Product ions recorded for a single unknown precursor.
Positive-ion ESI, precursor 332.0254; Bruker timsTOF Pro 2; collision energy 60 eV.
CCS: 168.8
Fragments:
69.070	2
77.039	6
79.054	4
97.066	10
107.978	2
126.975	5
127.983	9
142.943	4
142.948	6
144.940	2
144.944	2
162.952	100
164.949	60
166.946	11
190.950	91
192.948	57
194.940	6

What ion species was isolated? [M+H-NH3]+. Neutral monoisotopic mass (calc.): 348.0444. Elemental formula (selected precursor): C14H13Cl2FNO3+. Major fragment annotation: 162.952 C6H2Cl2F+; 127.983 C6H2ClF+; 126.975 C6HClF+; 97.066 C6H9O+; 77.039 C6H5+. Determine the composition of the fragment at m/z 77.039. C6H5+. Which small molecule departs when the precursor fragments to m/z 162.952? C8H11NO3. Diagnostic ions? 77.039 = phenyl. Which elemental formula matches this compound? C14H15Cl2FN2O3. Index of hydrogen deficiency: 7. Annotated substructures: amide, benzene ring, aryl fluoride, aryl chloride. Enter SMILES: C1COCCC1(CNC(=O)c1cc(F)c(Cl)cc1Cl)C(N)=O.
